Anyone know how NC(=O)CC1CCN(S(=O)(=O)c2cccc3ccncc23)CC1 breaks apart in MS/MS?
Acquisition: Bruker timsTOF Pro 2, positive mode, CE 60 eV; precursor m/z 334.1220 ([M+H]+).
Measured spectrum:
High (over 30%) | 129.0579, 128.0502
Mid (5 to 30%) | 146.0606, 103.0546, 102.0467, 101.0392, 82.0651, 77.0390
Ion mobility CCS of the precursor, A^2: 170.8
